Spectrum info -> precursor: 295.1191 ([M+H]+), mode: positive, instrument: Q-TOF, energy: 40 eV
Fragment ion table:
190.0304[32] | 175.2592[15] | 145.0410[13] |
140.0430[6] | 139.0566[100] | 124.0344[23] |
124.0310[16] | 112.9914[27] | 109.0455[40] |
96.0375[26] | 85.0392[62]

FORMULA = C13H15FN4O3
SMILES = O(C)c1cc(F)cc(CNC(=O)NCc2nc(C)no2)c1
